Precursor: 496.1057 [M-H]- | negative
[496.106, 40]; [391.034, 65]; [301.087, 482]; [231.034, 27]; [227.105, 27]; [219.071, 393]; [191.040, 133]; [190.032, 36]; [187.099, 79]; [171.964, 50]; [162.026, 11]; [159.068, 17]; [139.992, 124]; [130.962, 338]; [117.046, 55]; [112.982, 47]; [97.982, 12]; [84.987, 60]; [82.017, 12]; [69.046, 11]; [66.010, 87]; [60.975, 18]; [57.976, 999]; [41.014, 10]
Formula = C22H23N7OS3
Fragments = 219.071 C10H11N4S-, 130.962 C2HN3S2-, 57.976 CNS-
Smiles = CCn1c(SCC(=O)Nc2nnc(SCc3cccc(C)c3)s2)nnc1-c1ccc(N)cc1
Instrument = Orbitrap ID-X, MSn scans merged into one pseudo-MS2
Collision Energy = stepped or merged NCE 20/30/40/60
